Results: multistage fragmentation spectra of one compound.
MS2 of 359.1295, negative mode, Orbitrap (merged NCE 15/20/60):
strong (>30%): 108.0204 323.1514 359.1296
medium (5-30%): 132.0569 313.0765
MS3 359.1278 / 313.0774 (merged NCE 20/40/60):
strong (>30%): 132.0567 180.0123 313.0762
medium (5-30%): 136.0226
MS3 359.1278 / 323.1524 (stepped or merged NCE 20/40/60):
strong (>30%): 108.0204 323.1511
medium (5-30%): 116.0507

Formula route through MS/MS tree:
C18H20ClN4O2-, minus CH6N2 gives C17H14ClN2O2-
C18H20ClN4O2-, minus ClH gives C18H19N4O2-
Adduct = [M+Cl]-
Formula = C18H20N4O2
Smiles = O=C(Cn1ccc2ccccc21)Nc1cnn(C2CCOCC2)c1
